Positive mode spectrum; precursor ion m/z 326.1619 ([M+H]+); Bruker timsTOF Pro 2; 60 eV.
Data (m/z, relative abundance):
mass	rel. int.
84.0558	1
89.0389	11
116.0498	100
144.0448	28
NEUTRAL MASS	325.1539
FORMULA	C17H19N5O2
FRAGMENTS	144.0448 C9H6NO+, 116.0498 C8H6N+
SMILES	COC1CC(c2nncn2C)N(C(=O)c2cccc3cc[nH]c23)C1
